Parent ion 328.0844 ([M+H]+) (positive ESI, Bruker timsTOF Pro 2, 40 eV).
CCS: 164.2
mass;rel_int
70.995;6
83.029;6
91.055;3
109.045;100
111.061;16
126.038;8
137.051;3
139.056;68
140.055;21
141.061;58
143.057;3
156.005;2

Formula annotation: C15H18FNO2S2
Annotated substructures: methoxy; benzene ring; thiazole; aryl fluoride
Give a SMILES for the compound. COc1ccc(F)cc1CS(=O)Cc1csc(C(C)C)n1
